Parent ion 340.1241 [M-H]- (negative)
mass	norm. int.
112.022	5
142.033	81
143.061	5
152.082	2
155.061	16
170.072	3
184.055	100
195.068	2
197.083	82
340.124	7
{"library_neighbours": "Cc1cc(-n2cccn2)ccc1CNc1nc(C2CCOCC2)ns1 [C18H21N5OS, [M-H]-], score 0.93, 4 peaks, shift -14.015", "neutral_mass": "341.1310", "formula": "C17H19N5OS", "fragments": "184.055 C7H10N3OS-, 155.061 C10H7N2-, 143.061 C9H7N2-", "smiles": "c1ccc(-c2ncc[nH]2)c(CNc2nc(C3CCOCC3)ns2)c1", "instrument": "Bruker timsTOF Pro 2", "collision_energy": "40 eV", "ccs": "185.1"}
